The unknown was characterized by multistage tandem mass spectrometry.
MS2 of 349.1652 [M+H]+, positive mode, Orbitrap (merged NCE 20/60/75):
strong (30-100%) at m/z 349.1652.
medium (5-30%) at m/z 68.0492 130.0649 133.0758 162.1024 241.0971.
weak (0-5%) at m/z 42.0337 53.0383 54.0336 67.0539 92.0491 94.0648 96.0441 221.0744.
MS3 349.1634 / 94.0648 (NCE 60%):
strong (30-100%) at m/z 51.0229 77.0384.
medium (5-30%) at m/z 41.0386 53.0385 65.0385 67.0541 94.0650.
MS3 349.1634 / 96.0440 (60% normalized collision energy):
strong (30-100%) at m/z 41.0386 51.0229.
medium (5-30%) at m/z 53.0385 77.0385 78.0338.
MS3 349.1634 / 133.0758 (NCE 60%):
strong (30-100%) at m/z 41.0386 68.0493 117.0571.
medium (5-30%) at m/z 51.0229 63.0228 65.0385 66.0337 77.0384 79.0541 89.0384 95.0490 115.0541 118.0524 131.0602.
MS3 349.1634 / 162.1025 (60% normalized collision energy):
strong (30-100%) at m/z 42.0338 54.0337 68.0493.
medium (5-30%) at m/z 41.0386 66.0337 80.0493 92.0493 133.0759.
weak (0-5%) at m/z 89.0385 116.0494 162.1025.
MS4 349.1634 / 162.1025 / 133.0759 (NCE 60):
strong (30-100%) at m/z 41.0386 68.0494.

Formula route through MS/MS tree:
C20H21N4O2+, minus C14H13N3O2 gives C6H8N+
C20H21N4O2+, minus C15H15N3O gives C5H6NO+
C20H21N4O2+, minus C12H12N2O2 gives C8H9N2+
C20H21N4O2+, minus C11H9NO2 gives C9H12N3+, minus CH3N gives C8H9N2+
Which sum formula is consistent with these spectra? C20H20N4O2. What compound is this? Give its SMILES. Cc1cc(N2CC3C(=O)N(c4ccccc4)C(=O)C3C2)nc(C2CC2)n1.
